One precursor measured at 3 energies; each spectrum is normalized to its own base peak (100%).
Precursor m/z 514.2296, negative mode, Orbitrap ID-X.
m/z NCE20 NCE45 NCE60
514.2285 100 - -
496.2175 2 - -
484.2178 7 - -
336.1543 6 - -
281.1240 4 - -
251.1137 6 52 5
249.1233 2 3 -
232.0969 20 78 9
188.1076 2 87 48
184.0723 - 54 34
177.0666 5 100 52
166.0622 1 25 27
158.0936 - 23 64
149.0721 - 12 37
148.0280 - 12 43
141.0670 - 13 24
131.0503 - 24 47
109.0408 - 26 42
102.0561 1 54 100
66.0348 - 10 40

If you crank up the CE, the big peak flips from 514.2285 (C25H32N5O7-) to 102.0561 (C4H8NO2-).
Question: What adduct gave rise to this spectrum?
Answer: [M-H]-
Question: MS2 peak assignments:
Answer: 232.0969 C13H14NO3-, 188.1076 C12H14NO-, 184.0723 C7H10N3O3-, 177.0666 C9H9N2O2-, 166.0622 C7H8N3O2-, 158.0936 C6H12N3O2-, 149.0721 C8H9N2O-, 148.0280 C7H4N2O2-
Question: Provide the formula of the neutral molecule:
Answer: C25H33N5O7
Question: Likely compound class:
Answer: Hybrid peptides
Question: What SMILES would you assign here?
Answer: N(C(=O)CC(NC(=O)C(CO)NC(=O)C(CC)NC(=O)c1ccc[nH]1)c1ccccc1)C(CC)C(=O)O
Question: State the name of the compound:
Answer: Asterinin D
Question: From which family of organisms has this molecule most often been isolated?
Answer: Asteraceae
